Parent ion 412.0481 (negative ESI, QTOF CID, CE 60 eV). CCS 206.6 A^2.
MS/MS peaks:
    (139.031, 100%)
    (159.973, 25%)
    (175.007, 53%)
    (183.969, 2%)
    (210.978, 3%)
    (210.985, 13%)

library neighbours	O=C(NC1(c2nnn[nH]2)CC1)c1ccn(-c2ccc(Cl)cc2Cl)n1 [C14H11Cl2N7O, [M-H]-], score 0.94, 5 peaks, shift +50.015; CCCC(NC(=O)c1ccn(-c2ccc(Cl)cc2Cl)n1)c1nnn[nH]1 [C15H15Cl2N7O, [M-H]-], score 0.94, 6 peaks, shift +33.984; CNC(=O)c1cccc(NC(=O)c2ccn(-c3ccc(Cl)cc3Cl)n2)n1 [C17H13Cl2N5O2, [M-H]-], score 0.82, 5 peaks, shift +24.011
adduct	[M-H]-
formula	C18H13Cl2N7O
smiles	O=C(NC(c1ccccc1)c1nn[nH]n1)c1ccn(-c2ccc(Cl)cc2Cl)n1
